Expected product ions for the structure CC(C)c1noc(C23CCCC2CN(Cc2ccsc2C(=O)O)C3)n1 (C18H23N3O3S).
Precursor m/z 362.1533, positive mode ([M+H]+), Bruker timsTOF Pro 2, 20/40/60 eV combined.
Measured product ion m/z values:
-----
85.0116;86
97.0117;54
110.0972;65
141.0013;493
250.0905;121
278.0854;183
362.1551;999
-----
Collision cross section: 181.4
